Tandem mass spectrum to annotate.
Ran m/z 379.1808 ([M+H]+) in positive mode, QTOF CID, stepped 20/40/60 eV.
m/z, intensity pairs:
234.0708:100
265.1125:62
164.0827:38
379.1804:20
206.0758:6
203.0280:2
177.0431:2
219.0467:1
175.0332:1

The [M+H]+ assignment implies a neutral mass of 379.1808 - 1.0073 = 378.1735 Da.
10 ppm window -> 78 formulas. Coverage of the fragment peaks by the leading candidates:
C23H23FN2O2 -2.2 ppm, 99%
C12H25F3N4O6 +2.4 ppm, 99%
C18H26N4O3S +2.5 ppm, 100%
For C18H26N4O3S, m/z 175.0332 corresponds to C9H7N2S+; C23H23FN2O2 offers no such fragment.
The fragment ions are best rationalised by C18H26N4O3S (delta +2.5 ppm, RDBE 8).
Fragment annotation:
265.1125 C12H17N4OS+, loss of C6H10O2
234.0708 C11H12N3OS+, loss of C7H15NO2
206.0758 C10H12N3S+, loss of C8H15NO3
Fragment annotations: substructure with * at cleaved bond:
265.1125 *N(C)Cc1csc(-c2c(C)c(C)nn(C)c2=O)n1
234.0708 *Cc1csc(-c2c(C)c(C)nn(C)c2=O)n1
We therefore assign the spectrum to Cc1nn(C)c(=O)c(-c2nc(CN(C)C3(CO)CCOCC3)cs2)c1C, a compound of formula C18H26N4O3S.
